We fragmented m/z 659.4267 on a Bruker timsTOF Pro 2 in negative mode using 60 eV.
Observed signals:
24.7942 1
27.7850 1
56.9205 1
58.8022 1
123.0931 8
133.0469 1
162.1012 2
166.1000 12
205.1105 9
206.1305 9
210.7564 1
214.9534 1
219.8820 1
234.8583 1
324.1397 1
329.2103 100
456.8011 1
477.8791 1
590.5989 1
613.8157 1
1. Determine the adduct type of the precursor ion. [2M-H]-
2. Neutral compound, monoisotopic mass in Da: 330.2168
3. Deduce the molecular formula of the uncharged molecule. C17H26N6O
4. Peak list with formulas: 329.2103 C17H25N6O-, 206.1305 C11H16N3O-, 205.1105 C10H13N4O-, 166.1000 C8H12N3O-, 123.0931 C7H11N2-
5. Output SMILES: CC(C)Cc1cc(C(=O)NC2CCc3nnc(C(C)C)n3C2)[nH]n1
